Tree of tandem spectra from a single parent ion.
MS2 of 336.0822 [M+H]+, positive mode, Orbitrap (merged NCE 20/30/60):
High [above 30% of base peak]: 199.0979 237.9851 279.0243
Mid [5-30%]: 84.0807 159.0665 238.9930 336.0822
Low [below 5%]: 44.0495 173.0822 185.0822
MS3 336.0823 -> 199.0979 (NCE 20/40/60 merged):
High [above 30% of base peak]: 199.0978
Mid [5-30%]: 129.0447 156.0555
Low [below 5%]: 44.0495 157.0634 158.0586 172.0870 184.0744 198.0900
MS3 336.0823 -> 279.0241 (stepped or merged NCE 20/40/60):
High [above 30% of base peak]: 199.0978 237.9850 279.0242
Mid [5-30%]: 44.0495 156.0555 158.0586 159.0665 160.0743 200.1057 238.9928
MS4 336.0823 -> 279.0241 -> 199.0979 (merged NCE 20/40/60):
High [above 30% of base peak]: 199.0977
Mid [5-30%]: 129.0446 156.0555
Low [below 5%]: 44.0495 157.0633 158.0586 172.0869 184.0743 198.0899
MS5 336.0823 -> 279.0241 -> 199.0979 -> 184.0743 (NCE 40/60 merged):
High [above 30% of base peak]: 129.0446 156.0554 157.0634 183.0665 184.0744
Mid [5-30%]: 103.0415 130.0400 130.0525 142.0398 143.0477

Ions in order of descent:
C14H19BrN5+ -(C3H8BrN)-> C11H11N4+
C14H19BrN5+ -(C3H7N)-> C11H12BrN4+ -(BrH)-> C11H11N4+ -(CH3)-> C10H8N4+
FORMULA	C14H18BrN5
SMILES	c12ncnc(N3CCN(C)CC3)c1c(Br)cn2C1CC1
